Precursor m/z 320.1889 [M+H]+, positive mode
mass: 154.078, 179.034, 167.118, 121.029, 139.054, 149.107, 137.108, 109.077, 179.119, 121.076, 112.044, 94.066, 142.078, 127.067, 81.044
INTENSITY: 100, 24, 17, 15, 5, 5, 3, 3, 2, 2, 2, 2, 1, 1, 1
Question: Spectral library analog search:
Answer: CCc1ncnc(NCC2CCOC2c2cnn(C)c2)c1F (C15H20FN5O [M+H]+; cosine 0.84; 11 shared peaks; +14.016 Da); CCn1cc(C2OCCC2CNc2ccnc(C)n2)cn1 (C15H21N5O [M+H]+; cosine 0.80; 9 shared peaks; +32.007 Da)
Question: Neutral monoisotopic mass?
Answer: 319.1808
Question: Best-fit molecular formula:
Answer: C16H22FN5O
Question: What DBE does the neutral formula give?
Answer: 8
Question: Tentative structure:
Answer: CCc1ncnc(NCC2CCOC2c2cnn(CC)c2)c1F
Question: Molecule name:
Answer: rac-6-ethyl-N-{[(2R,3S)-2-(1-ethyl-1H-pyrazol-4-yl)oxolan-3-yl]methyl}-5-fluoropyrimidin-4-amine
Question: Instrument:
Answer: Bruker timsTOF Pro 2
Question: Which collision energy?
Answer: 40 eV
Question: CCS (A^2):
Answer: 175.2
